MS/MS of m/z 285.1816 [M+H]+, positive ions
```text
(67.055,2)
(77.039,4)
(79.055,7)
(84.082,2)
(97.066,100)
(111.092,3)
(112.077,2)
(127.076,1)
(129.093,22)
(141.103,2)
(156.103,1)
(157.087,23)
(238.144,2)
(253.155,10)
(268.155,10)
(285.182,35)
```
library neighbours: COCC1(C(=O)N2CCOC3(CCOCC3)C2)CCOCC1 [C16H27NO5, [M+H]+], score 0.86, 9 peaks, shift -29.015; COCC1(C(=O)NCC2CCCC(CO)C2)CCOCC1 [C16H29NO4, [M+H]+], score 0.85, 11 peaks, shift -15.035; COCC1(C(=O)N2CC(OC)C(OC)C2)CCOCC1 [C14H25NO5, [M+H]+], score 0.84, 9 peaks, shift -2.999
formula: C14H24N2O4
smiles: COCC1(C(=O)N2CCCC(C(N)=O)C2)CCOCC1
instrument: Bruker timsTOF Pro 2
collision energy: stepped 20/40/60 eV
ccs: 160.9
